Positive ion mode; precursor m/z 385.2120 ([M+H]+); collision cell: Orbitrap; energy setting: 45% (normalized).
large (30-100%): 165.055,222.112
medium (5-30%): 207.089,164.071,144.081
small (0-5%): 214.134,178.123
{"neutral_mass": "384.2049", "precursor_ion": "C22H29N2O4+", "fragments": "222.112 C12H16NO3+, 207.089 C11H13NO3+, 165.055 C9H9O3+, 164.071 C9H10NO2+, 144.081 C10H10N+", "formula": "C22H28N2O4", "groups": "amide; methoxy; tertiary amine; benzene ring; morpholine", "smiles": "COc1cccc(C(=O)NCCCN2CCOC(c3ccccc3)C2)c1OC"}
